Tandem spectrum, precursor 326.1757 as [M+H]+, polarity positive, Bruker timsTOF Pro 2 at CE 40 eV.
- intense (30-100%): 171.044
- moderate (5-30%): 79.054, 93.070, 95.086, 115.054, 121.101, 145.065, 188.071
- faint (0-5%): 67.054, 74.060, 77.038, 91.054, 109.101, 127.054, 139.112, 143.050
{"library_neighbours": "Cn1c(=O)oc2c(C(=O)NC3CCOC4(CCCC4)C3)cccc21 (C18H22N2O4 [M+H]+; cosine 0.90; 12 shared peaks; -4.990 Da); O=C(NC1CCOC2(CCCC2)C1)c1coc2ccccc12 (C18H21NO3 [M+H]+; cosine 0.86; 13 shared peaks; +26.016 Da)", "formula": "C20H23NO3", "diagnostic_ions": "77.038 = phenyl", "groups": "amide; phenol; benzene ring", "name": "3-hydroxy-N-{6-oxaspiro[4.5]decan-9-yl}naphthalene-2-carboxamide", "smiles": "c1ccc2cc(O)c(C(=O)NC3CCOC4(CCCC4)C3)cc2c1"}
